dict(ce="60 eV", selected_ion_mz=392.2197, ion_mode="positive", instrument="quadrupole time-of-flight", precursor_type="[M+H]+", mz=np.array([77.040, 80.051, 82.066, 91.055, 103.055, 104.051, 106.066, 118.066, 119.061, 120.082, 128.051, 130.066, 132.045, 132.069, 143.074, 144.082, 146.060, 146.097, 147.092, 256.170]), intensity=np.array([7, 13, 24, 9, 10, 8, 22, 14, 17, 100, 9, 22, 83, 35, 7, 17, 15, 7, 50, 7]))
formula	C21H25N7O
fragments	147.092 C9H11N2+, 132.069 C8H8N2+, 132.045 C8H6NO+, 120.082 C8H10N+, 82.066 C5H8N+
groups	amide; benzene ring; piperidine
smiles	O=C(C1CCN(c2ccc3nnnn3n2)CC1)N1CCCCCc2ccccc21
